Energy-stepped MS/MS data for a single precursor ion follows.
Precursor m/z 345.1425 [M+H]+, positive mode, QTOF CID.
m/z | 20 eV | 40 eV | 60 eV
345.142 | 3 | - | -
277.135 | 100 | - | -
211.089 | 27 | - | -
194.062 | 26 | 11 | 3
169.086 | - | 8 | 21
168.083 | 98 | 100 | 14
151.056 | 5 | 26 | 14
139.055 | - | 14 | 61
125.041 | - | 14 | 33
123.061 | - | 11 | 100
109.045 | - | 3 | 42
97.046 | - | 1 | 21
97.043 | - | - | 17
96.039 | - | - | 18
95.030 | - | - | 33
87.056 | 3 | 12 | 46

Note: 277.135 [C15H18FN2O2+] is the top peak at low CE, replaced by 123.061 [C5H9F2O+] once the energy is high.
- Which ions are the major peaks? 277.135 C15H18FN2O2+, 211.089 C7H13F2N2O3+, 194.062 C7H10F2NO3+, 139.055 C8H8FO+, 123.061 C5H9F2O+, 109.045 C7H6F+, 97.046 C3H7F2O+, 96.039 C3H6F2O+
- Give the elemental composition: C16H19F3N2O3
- Compound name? N-[3-(difluoromethoxy)cyclopentyl]-8-fluoro-2,3,4,5-tetrahydro-1,4-benzoxazepine-4-carboxamide
- Which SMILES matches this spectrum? N(C(=O)N1CCOc2cc(F)ccc2C1)C1CCC(OC(F)F)C1
